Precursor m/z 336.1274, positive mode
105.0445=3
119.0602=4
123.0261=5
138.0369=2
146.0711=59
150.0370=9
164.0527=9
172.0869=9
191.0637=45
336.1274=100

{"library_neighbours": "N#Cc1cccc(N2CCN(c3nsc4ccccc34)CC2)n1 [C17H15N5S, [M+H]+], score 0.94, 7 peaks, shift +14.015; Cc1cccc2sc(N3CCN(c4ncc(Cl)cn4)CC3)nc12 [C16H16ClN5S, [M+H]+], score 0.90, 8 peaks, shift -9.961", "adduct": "[M+H]+", "neutral_mass": "335.1205", "formula": "C18H17N5S", "rdbe": "13", "smiles": "Cc1cccc2sc(N3CCN(c4ncccc4C#N)CC3)nc12", "instrument": "Orbitrap ID-X", "collision_energy": "stepped or merged NCE 20/45/60"}
